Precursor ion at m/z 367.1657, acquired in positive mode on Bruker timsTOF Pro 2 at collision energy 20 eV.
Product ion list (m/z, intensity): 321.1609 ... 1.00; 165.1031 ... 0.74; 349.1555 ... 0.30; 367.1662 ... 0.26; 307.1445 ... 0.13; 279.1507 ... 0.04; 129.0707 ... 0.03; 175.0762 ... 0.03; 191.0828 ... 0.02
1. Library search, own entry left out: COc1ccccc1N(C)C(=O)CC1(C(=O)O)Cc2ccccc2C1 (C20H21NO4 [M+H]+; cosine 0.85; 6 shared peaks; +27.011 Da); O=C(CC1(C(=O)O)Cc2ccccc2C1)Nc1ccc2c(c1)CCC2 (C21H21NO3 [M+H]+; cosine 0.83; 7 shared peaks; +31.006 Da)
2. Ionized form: [M+H]+
3. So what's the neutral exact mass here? 366.1580
4. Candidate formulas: C21H22N2O4 (+1.3 ppm), C17H29F2O2PS (-2.7 ppm), C11H23FN8O3S (-3.7 ppm), C21H25ClF2O (+6.1 ppm), C13H23FN4O7 (+9.1 ppm); 82 CHNOPSFCl formulas within 10 ppm
5. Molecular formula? C21H22N2O4
6. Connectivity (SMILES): C(C(=O)Nc1cccc(N(C)C(C)=O)c1)C1(C(=O)O)Cc2ccccc2C1
